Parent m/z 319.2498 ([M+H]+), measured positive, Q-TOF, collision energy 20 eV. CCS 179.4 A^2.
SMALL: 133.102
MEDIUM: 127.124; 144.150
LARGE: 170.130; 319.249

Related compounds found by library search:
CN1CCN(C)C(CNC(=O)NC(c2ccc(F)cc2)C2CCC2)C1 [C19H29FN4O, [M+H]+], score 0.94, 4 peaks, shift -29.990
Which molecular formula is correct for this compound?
C18H30N4O
Major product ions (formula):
170.130 C8H16N3O+, 144.150 C7H18N3+, 133.102 C10H13+, 127.124 C7H15N2+
Identity:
3-[(1,4-dimethylpiperazin-2-yl)methyl]-1-[(2,4,6-trimethylphenyl)methyl]urea
Report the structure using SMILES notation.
Cc1cc(C)c(CNC(=O)NCC2CN(C)CCN2C)c(C)c1
